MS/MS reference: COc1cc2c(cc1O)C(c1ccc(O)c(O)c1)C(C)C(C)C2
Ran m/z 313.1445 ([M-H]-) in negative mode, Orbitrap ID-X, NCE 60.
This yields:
241.050;1.000 109.029;0.161 225.055;0.068 213.055;0.067
224.047;0.060 193.086;0.044 297.112;0.042 148.053;0.041
